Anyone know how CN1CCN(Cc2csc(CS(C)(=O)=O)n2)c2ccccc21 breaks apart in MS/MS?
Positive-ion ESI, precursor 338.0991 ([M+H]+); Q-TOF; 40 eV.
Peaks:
over 30%: 148.100. 5 to 30%: 133.077,145.077,147.092. up to 5%: 112.022,132.068,185.107,243.083,244.090,258.106.
CCS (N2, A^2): 166.9
